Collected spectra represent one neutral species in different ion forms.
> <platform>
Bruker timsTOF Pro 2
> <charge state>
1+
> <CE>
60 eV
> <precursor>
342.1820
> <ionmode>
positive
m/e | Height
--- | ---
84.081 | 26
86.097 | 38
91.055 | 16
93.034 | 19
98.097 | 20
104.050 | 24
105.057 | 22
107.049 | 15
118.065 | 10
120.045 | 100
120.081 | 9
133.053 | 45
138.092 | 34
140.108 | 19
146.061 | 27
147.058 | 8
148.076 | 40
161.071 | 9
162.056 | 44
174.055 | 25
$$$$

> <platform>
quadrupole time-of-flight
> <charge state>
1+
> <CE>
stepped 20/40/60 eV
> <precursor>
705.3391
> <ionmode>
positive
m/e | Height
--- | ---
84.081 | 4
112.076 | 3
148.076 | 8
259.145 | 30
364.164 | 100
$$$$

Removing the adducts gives 341.1747 from 342.1820 as [M+H]+, 341.1749 from 705.3391 as [2M+Na]+.
1. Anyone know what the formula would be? C19H23N3O3
2. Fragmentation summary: from the [2M+Na]+ precursor, 364.164 C19H23N3NaO3+; 259.145 C15H19N2O2+; 148.076 C9H10NO+; 84.081 C5H10N+
3. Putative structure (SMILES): Cc1cc(CN2CC(C(=O)N3CCCCC3)Oc3ccccc32)no1
